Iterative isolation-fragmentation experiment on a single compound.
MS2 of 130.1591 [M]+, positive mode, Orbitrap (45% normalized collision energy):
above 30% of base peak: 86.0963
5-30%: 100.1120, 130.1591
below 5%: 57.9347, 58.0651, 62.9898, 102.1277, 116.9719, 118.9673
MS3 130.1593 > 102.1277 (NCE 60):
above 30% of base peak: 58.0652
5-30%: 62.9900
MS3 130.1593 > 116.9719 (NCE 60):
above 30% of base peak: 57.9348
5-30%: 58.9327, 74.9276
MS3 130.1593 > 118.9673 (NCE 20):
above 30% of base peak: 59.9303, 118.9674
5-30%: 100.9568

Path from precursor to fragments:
C8H20N+ -(C2H4)-> C6H16N+
Question: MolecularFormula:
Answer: C8H20N+
Question: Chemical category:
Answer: Organic nitrogen compounds > Organonitrogen compounds > Quaternary ammonium salts
Question: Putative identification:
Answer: Tetraethylammonium
Question: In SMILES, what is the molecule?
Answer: CC[N+](CC)(CC)CC
Question: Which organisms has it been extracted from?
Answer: Allium sativum
